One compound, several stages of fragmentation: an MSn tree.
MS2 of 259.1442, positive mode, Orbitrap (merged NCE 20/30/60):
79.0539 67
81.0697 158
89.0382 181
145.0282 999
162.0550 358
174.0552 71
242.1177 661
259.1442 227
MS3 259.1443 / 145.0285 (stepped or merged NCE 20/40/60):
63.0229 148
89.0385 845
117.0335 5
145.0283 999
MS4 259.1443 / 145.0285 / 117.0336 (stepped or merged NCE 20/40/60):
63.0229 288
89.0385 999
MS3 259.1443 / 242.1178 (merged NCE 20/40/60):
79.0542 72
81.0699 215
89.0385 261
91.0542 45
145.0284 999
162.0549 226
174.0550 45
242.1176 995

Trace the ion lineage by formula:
C15H19N2O2+, minus C6H14N2 gives C9H5O2+, minus CO gives C8H5O+
C15H19N2O2+, minus H3N gives C15H16NO2+
Question: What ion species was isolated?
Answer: [M+H]+
Question: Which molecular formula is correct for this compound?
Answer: C15H18N2O2
Question: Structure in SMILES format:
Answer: NCC1CCCC1NC(=O)c1cc2ccccc2o1
